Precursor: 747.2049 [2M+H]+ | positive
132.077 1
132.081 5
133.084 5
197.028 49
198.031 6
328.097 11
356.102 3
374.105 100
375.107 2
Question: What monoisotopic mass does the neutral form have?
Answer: 373.0984
Question: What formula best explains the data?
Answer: C19H19NO5S
Question: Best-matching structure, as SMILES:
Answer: CS(=O)(=O)Cc1cccc(C(=O)N2Cc3ccccc3CC2C(=O)O)c1
Question: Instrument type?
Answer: Bruker timsTOF Pro 2
Question: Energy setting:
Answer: stepped 20/40/60 eV
Question: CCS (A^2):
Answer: 259.1
